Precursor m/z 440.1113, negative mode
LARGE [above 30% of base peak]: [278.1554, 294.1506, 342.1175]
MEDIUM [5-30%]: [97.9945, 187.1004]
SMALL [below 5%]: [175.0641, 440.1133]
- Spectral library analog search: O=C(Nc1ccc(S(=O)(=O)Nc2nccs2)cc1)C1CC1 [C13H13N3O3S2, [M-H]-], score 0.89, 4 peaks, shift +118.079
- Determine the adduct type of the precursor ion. [M-H]-
- Molecule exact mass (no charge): 441.1181
- Possible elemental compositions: C22H23N3O3S2 (+1.1 ppm), C18H19F3N5O3P (+1.8 ppm), C17H25ClFNO9 (-3.7 ppm); 249 CHNOPSFCl formulas within 10 ppm
- So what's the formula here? C22H23N3O3S2
- Substructures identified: amide, sulfonamide, benzene ring, thiazole
- Canonical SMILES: O=C(c1ccc(S(=O)(=O)Nc2nccs2)cc1)N(Cc1ccccc1)CC1CCC1
- Identify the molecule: N-benzyl-N-(cyclobutylmethyl)-4-[(1,3-thiazol-2-yl)sulfamoyl]benzamide
- Instrument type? Bruker timsTOF Pro 2
- Which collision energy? 40 eV
- CCS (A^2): 204.6
